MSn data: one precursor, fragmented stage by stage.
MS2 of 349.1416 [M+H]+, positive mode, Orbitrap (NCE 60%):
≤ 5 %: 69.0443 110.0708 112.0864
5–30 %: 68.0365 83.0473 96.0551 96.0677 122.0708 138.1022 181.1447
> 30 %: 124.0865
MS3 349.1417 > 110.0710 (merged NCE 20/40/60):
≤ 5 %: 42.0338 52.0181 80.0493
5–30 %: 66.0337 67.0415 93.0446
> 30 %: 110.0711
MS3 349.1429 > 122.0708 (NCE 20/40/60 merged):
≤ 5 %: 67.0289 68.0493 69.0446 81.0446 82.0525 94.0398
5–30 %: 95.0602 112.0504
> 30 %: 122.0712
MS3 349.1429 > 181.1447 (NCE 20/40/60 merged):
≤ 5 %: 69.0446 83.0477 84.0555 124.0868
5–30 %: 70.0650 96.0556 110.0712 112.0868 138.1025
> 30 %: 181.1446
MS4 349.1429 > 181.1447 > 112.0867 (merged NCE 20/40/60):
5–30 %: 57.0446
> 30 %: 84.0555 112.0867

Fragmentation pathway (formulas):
C17H22ClN4O2+ -(C12H14ClNO2)-> C5H8N3+
C17H22ClN4O2+ -(C11H14ClNO2)-> C6H8N3+
C17H22ClN4O2+ -(C8H5ClO2)-> C9H17N4+ -(C4H7N)-> C5H10N3+
{"formula": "C17H21ClN4O2", "smiles": "CCn1ccnc1N1CCN(C(=O)COc2ccc(Cl)cc2)CC1"}
